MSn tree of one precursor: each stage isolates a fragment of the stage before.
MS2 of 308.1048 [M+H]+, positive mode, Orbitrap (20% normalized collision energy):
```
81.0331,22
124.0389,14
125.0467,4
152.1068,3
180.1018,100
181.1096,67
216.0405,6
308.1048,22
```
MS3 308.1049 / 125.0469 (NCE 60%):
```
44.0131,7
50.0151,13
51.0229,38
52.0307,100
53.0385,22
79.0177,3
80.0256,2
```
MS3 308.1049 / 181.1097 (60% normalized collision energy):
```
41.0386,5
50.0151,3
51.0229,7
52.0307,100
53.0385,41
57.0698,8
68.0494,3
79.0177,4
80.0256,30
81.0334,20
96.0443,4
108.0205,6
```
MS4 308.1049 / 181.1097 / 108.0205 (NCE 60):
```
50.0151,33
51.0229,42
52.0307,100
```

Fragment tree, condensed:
C16H19ClNO3+, minus C10H12ClO gives C6H7NO2+
C16H19ClNO3+, minus C6H4ClO gives C10H15NO2+, minus C4H11N gives C6H4O2+
- Candidate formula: C16H18ClNO3
- Connectivity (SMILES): c1(COc2ccc(Cl)cc2)ccc(C(=O)NC(C)CC)o1
